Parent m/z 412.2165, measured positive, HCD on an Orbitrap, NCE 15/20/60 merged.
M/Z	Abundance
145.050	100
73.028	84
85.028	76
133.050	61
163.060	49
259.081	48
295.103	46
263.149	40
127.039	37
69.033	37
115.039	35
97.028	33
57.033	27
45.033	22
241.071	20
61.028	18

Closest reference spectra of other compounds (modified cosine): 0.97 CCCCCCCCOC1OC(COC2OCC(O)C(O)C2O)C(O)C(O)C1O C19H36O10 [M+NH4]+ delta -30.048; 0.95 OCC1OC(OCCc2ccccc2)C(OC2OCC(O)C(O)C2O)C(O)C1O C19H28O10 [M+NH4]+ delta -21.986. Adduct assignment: [M+NH4]+. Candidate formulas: C17H30O10 (-3.1 ppm), C24H27ClN2O (+3.8 ppm), C12H27N8O5P (-3.9 ppm); 52 CHNOPSFCl formulas within 5 ppm. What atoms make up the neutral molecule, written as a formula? C17H30O10. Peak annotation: 163.060 C6H11O5+, 145.050 C6H9O4+, 133.050 C5H9O4+, 85.028 C4H5O2+, 73.028 C3H5O2+. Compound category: Fatty acyl glycosides. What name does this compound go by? (Z)-3-Hexenylvicianoside. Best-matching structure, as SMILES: CCC=CCCOC1OC(COC2OCC(O)C(O)C2O)C(O)C(O)C1O.
